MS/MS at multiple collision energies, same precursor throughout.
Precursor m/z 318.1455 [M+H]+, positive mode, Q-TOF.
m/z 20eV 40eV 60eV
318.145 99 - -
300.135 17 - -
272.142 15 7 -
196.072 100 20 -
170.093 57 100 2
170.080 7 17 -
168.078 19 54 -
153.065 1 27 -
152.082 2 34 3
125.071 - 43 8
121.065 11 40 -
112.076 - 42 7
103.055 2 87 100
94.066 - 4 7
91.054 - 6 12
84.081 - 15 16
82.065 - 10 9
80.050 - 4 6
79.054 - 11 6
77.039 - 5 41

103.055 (C8H7+) becomes the base peak at high energy, while 196.072 (C8H10N3O3+) holds that role at low energy.
Product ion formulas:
300.135 C16H18N3O3+; 272.142 C15H18N3O2+; 196.072 C8H10N3O3+; 170.093 C7H12N3O2+; 168.078 C7H10N3O2+; 153.065 C7H9N2O2+; 152.082 C7H10N3O+; 125.071 C6H9N2O+
Provide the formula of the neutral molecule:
C16H19N3O4
In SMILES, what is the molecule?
c1ccc(CC(O)C(=O)N2CCC(c3n[nH]c(=O)o3)CC2)cc1
